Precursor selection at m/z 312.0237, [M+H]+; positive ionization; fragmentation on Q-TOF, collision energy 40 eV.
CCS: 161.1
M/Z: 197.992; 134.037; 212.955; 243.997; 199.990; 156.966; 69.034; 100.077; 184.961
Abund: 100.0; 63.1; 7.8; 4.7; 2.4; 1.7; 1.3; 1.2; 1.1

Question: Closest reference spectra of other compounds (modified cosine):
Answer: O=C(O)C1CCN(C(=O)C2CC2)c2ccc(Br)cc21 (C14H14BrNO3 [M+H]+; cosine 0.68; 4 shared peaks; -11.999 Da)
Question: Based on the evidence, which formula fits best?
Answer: C13H14BrNO3
Question: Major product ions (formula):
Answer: 212.955 C8H6BrO2+, 197.992 C8H9BrN+, 134.037 C8H6O2+
Question: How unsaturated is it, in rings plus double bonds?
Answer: 7
Question: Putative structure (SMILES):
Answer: CN(C(=O)C1CC1)C(C(=O)O)c1cccc(Br)c1
